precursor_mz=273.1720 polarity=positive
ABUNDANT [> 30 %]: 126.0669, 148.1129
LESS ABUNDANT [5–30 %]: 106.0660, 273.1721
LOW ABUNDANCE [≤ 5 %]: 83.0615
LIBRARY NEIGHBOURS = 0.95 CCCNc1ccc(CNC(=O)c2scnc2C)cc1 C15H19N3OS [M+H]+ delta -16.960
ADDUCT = [M+H]+
FORMULA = C15H20N4O
FRAGMENTS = 148.1129 C10H14N+; 126.0669 C5H8N3O+; 106.0660 C7H8N+; 83.0615 C4H7N2+
SMILES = CCCNc1ccc(CNC(=O)c2ccnn2C)cc1
NAME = 1-methyl-N-{[4-(propylamino)phenyl]methyl}-1H-pyrazole-5-carboxamide
INSTRUMENT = Bruker timsTOF Pro 2
COLLISION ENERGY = 20 eV
CCS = 178.9
